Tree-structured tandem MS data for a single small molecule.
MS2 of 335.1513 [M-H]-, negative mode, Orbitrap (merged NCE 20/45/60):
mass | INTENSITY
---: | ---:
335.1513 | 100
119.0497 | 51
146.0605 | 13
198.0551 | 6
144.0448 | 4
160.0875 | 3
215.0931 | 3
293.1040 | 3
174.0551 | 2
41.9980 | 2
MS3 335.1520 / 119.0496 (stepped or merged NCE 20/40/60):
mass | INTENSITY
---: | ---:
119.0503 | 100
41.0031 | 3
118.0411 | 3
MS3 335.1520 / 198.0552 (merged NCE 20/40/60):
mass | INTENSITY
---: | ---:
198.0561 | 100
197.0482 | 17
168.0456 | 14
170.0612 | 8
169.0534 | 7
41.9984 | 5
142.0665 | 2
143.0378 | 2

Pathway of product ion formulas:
C19H19N4O2-, minus C11H12N4O gives C8H7O-
formula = C19H20N4O2
smiles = CC(C)n1ncc2cc(C(=O)N3CCc4ccc(O)cc4C3)cnc21
